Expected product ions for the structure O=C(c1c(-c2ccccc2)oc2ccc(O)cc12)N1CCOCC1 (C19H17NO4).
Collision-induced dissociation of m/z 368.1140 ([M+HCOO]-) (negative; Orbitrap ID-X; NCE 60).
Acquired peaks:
m/z 209.0598 / 1000; 44.9977 / 431; 322.1076 / 169; 208.0520 / 45; 101.0391 / 39
